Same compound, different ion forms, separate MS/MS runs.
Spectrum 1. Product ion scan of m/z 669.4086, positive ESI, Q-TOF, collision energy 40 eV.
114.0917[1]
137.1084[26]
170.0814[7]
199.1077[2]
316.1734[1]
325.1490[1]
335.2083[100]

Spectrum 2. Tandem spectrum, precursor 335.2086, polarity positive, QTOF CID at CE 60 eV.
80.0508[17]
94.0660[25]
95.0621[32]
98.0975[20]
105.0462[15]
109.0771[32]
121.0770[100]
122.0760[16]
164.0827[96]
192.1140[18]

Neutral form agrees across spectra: 334.2007 from 669.4086 as [2M+H]+; 334.2013 from 335.2086 as [M+H]+.
Elemental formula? C17H26N4O3
Fragment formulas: from the [2M+H]+ precursor, 335.2083 C17H27N4O3+; 170.0814 C8H12NO3+; 137.1084 C8H13N2+
Molecular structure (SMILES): CC1CC(C(=O)O)CN(C(=O)NCc2c(C3CCC3)cnn2C)C1
